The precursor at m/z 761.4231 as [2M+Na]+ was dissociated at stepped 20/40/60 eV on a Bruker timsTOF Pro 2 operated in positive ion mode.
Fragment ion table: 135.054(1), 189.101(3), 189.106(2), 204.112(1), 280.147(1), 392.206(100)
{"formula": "C20H27N5O2", "fragments": "392.206 C20H27N5NaO2+; 189.101 C9H14N2NaO+", "smiles": "C(=O)(NC1CCN(c2ccccc2)C1)N1CCCC1c1noc(C(C)C)n1"}
